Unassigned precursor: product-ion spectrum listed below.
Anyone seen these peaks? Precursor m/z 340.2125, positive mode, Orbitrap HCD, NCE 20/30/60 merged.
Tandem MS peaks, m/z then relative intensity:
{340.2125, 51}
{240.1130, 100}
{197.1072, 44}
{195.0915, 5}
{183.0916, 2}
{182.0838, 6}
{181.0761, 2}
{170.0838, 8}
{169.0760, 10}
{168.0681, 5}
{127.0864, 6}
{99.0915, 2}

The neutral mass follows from [M+H]+ as 340.2125 - 1.0073 = 339.2052 Da.
Of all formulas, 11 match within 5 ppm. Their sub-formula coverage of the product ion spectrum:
C11H29N7O3S -0.1 ppm, 4%
C14H25F4N5 +1.8 ppm, 1%
C19H25N5O -2.0 ppm, 100%
C11H27ClFN9 -2.9 ppm, 53%
C12H30N5O4P +5.0 ppm, 4%
m/z 127.0864 fits C6H11N2O+ from C19H25N5O but has no sub-formula in C11H27ClFN9.
Taking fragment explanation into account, C19H25N5O ranks highest (-2.0 ppm; RDBE 10).
Interpretation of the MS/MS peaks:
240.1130 C14H14N3O+, loss of C5H12N2
197.1072 C13H13N2+, loss of C6H13N3O
195.0915 C13H11N2+, loss of C6H15N3O
182.0838 C12H10N2+, loss of C7H16N3O
170.0838 C11H10N2+, loss of C8H16N3O
169.0760 C11H9N2+, loss of C8H17N3O
127.0864 C6H11N2O+, loss of C13H15N3
Substructures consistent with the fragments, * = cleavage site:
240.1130 *C(=O)N1CCC(c2ccc3cccnc3n2)CC1
197.1072 *CCC(CC*)c1ccc2cccnc2n1
195.0915 *CCC(CC*)c1ccc2cccnc2n1
127.0864 *C(=O)N1CCN(C)CC1
Hence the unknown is CN1CCN(C(=O)N2CCC(c3ccc4cccnc4n3)CC2)CC1, corresponding to C19H25N5O.
Be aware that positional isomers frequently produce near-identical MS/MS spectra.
